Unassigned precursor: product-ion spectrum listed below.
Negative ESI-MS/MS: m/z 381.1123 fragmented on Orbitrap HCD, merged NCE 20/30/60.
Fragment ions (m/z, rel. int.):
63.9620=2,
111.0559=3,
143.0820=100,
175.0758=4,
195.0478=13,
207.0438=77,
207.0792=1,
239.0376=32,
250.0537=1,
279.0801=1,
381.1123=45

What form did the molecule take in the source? [M-H]-
Which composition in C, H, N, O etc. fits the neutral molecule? C17H22N2O6S
Report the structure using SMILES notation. O=C(O)c1cc2c(c(S(=O)(=O)N3CC(=O)N(CCOC)C3)c1)CCCC2
